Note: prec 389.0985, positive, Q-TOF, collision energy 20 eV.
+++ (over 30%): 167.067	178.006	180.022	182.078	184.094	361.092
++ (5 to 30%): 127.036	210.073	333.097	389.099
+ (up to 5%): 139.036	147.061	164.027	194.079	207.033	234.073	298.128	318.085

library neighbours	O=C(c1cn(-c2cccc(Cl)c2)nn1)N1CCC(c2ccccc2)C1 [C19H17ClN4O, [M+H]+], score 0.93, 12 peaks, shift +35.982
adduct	[M+H]+
neutral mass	388.0902
formula	C19H15ClF2N4O
fragments	210.073 C11H10F2NO+; 184.094 C10H12F2N+; 182.078 C10H10F2N+; 167.067 C10H9F2+; 127.036 C7H5F2+
smiles	O=C(c1cn(-c2cccc(Cl)c2)nn1)N1CCC(c2c(F)cccc2F)C1
